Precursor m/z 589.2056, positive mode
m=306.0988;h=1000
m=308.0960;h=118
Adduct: [2M+Na]+
Monoisotopic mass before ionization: 283.1088
What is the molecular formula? C13H18ClN3O2
MS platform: Bruker timsTOF Pro 2
CE: 20 eV
CCS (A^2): 223.1
